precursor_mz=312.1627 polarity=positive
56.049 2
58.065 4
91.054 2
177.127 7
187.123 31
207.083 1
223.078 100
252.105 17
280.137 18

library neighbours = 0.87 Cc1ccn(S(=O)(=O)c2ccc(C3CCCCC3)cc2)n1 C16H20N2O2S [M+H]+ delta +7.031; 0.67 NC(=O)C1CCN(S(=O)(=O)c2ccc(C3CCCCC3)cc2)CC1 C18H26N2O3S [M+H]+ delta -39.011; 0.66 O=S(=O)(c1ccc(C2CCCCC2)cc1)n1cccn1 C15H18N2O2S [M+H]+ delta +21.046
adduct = [M+H]+
neutral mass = 311.1555
candidate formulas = C16H25NO3S (-0.3 ppm), C11H26ClN5OS (+2.5 ppm), C9H25N7OS2 (-2.5 ppm), C13H23F2NO5 (+3.2 ppm); 13 CHNOPSFCl formulas within 5 ppm
formula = C16H25NO3S
fragments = 280.137 C15H22NO2S+, 252.105 C13H18NO2S+, 223.078 C12H15O2S+, 58.065 C3H8N+
smiles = COCCCNS(=O)(=O)c1ccc(C2CCCCC2)cc1
instrument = Orbitrap ID-X
collision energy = NCE 30%
